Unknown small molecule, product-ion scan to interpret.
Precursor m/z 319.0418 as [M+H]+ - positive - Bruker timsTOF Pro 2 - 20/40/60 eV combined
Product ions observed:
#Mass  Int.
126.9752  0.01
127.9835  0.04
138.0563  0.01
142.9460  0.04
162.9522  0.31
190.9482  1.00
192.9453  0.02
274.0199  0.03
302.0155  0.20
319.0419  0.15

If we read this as [M+H]+, the neutral should be 319.0418 - 1.0073 = 318.0345 Da.
Taking C13H13Cl2FN2O2 from the 93 candidates at 10 ppm (+2.2 ppm error, RDBE 7).
Main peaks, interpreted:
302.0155 C13H11Cl2FNO2+, loss of ammonia (H3N)
190.9482 C7H2Cl2FO+, loss of C6H12N2O
162.9522 C6H2Cl2F+, loss of C7H12N2O2
127.9835 C6H2ClF+, loss of C7H12ClN2O2
Annotated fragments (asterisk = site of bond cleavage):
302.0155 *C(=O)C1CN(C(=O)c2cc(F)c(Cl)cc2Cl)CC1C
190.9482 *C(=O)c1cc(F)c(Cl)cc1Cl
162.9522 *c1cc(F)c(Cl)cc1Cl
This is (3S,4S)-1-(2,4-dichloro-5-fluorobenzoyl)-4-methylpyrrolidine-3-carboxamide (C13H13Cl2FN2O2): CC1CN(C(=O)c2cc(F)c(Cl)cc2Cl)CC1C(N)=O
